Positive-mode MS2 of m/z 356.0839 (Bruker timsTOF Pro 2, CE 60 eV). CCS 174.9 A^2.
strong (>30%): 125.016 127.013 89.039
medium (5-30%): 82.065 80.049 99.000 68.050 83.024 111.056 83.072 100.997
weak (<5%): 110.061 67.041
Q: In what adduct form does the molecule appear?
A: [M+H]+
Q: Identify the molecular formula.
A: C15H18ClN3O3S
Q: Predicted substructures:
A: sulfonamide; benzene ring; piperidine; aryl chloride
Q: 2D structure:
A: C1CCC(c2nc(C)no2)CN1S(=O)(=O)c1cccc(Cl)c1C
Q: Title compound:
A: 1-(3-chloro-2-methylbenzenesulfonyl)-3-(3-methyl-1,2,4-oxadiazol-5-yl)piperidine
